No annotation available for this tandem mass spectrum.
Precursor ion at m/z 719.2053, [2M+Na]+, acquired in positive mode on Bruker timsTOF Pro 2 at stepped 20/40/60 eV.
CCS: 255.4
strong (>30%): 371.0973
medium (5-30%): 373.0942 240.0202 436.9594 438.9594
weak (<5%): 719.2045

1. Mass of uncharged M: 348.1079
2. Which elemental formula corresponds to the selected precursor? C32H40N8NaO2S4+
3. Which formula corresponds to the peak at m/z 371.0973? C16H20N4NaOS2+
4. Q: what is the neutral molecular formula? C16H20N4OS2
5. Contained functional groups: urea, thioether, benzene ring
6. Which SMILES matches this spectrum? CC1SCCN(C(=O)NCc2nnc(-c3ccccc3)s2)C1C
